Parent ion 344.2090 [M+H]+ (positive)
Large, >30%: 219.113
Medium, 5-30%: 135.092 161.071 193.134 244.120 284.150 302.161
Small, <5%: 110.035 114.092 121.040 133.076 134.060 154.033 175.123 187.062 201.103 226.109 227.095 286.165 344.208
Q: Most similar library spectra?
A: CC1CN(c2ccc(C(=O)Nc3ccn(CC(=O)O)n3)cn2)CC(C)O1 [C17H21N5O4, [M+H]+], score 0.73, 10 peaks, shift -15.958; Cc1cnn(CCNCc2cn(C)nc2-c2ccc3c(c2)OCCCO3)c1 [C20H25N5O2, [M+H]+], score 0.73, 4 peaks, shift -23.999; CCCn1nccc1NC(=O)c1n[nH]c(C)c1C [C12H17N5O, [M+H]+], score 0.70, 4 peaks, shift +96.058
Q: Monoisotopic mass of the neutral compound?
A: 343.2008
Q: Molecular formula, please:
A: C18H25N5O2
Q: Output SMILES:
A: CC1CN(c2ccc(C(=O)Nc3ccnn3C(C)C)cn2)CC(C)O1
Q: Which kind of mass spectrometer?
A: Bruker timsTOF Pro 2
Q: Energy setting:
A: 40 eV
Q: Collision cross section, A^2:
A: 196.2
